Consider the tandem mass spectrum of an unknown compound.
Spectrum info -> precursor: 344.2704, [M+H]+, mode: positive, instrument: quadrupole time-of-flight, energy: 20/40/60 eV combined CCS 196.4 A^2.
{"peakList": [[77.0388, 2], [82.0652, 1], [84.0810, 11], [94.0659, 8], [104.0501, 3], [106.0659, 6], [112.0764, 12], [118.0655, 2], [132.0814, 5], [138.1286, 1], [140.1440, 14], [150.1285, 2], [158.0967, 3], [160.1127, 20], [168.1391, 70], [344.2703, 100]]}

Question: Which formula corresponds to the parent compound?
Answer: C21H33N3O
Question: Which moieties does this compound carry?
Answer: amide; tertiary amine; aniline nitrogen; benzene ring; piperidine
Question: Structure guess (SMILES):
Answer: CC(C)CN1CCC(C(=O)NC2CCN(c3ccccc3)CC2)CC1
